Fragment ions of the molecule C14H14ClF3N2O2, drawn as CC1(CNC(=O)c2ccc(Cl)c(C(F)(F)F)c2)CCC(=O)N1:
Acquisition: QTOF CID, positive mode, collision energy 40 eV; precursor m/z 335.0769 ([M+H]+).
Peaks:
  206.9828 | 100
  178.9874 | 17
  112.0760 | 6
